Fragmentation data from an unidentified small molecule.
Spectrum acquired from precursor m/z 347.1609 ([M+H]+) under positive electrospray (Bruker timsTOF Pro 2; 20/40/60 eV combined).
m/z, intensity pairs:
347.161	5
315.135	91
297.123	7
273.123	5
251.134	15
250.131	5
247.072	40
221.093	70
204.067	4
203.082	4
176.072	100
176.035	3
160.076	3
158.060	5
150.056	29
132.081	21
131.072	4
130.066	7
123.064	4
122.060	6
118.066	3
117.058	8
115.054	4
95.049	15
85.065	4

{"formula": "C18H22N2O5", "smiles": "COC1(CC(=O)NC2CCc3cc(C(=O)O)ccc3NC2=O)CCC1"}
